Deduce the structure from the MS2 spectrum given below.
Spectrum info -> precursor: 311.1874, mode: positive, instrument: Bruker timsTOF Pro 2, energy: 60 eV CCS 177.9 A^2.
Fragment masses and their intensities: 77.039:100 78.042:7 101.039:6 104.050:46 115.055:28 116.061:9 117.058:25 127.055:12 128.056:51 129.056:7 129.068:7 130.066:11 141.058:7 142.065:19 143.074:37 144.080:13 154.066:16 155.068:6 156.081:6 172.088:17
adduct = [M+H]+
diagnostic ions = 77.039 = phenyl
formula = C18H22N4O
groups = amide; benzene ring
name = 2,2,3-trimethyl-1-{1-phenyl-1H,4H,5H,6H,7H-[1,2,3]triazolo[4,5-c]pyridin-5-yl}but-3-en-1-one
smiles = C=C(C)C(C)(C)C(=O)N1CCc2c(nnn2-c2ccccc2)C1
